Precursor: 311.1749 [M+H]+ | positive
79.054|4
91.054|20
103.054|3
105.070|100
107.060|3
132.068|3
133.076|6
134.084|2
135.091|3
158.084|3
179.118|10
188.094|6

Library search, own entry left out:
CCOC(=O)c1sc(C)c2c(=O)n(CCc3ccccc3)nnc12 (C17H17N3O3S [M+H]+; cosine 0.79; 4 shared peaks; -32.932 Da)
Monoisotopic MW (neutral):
310.1681
Identify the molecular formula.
C19H22N2O2
Formula, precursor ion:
C19H23N2O2+
Assign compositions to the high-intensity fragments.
188.094 C11H12N2O+, 179.118 C10H15N2O+, 133.076 C8H9N2+, 105.070 C8H9+, 91.054 C7H7+
RDB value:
10
Deduced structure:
C1CN(c2ccccc2NC(=O)CCc2ccccc2)CCO1
MS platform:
Orbitrap ID-X
Energy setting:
NCE 60%
